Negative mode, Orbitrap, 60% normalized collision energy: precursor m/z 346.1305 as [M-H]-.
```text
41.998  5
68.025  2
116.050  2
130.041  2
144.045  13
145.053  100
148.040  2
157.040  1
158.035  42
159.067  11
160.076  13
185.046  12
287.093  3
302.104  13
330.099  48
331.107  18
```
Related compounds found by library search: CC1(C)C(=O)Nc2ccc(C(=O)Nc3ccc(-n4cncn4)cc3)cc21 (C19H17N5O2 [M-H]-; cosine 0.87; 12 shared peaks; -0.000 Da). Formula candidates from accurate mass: C19H17N5O2 (-1.3 ppm), C18H21NO6 (+2.6 ppm), C13H22ClF4N3O (-2.8 ppm); 33 CHNOPSFCl formulas within 5 ppm. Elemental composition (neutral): C19H17N5O2. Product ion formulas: 331.107 C18H13N5O2-, 330.099 C18H12N5O2-, 302.104 C17H12N5O-, 185.046 C9H5N4O-, 160.076 C10H10NO-, 159.067 C8H7N4-, 144.045 C9H6NO-, 41.998 CNO-. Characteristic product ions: 41.998 = cyanate. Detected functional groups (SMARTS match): amide; lactam; benzene ring. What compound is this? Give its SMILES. c1cc2c(cc1C(=O)Nc1ccc(-n3cnnc3)cc1)C(C)(C)C(=O)N2.
